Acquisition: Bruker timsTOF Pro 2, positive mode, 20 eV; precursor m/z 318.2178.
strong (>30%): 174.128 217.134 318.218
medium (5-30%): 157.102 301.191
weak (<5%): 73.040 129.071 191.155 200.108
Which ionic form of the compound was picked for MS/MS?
[M+H]+
Exact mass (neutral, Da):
317.2103
Which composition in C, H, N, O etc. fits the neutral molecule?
C18H27N3O2
What's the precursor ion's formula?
C18H28N3O2+
Note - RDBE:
7
Report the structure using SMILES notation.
C1(C)COCC1NC(=O)N1CCC(CN)(c2ccccc2)CC1
